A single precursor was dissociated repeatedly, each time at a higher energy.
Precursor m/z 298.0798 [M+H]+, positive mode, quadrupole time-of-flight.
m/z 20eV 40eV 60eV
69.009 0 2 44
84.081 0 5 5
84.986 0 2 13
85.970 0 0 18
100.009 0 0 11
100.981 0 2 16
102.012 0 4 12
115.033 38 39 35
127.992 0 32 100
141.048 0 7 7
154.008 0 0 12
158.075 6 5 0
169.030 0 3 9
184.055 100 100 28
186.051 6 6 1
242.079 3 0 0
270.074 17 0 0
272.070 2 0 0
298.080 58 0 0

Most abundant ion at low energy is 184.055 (C7H10N3OS+); at high energy it is 127.992 (C3H2N3OS+).
- State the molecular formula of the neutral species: C11H15N5OS2
- Title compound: N-(5-tert-butyl-1,3,4-thiadiazol-2-yl)-4-ethyl-1,2,3-thiadiazole-5-carboxamide
- SMILES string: CCc1nnsc1C(=O)Nc1nnc(C(C)(C)C)s1
